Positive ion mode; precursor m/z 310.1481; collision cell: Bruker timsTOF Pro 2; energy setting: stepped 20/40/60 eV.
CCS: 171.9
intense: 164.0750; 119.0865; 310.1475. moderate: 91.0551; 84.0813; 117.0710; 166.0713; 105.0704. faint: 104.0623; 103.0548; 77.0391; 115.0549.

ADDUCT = [M+H]+
FORMULA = C16H23NO3S
RDBE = 6
GROUPS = amide, benzene ring, pyrrolidine
SMILES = C(C(=O)N1CCC(CS(C)(=O)=O)C1)c1cccc(CC)c1
